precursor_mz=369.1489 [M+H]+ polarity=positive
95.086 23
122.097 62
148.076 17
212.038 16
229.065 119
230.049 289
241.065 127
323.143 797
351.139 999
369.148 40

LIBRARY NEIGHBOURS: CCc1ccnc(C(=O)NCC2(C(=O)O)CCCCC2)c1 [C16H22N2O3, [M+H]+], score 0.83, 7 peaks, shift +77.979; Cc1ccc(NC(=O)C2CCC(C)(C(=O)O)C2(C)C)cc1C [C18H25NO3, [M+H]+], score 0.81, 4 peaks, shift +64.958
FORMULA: C17H24N2O5S
FRAGMENTS: 351.139 C17H23N2O4S+; 323.143 C16H23N2O3S+; 241.065 C10H13N2O3S+; 122.097 C8H12N+
SMILES: CN(C)C(=O)c1cccc(S(=O)(=O)NCC2CCC(C(=O)O)CC2)c1
INSTRUMENT: Bruker timsTOF Pro 2
COLLISION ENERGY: 20 eV
CCS: 180.2
